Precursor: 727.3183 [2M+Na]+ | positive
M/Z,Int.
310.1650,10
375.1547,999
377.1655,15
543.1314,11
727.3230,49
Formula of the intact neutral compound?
C18H20N6O2
Anyone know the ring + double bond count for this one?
12
MS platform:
Bruker timsTOF Pro 2
Collision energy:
20 eV
CCS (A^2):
271.6
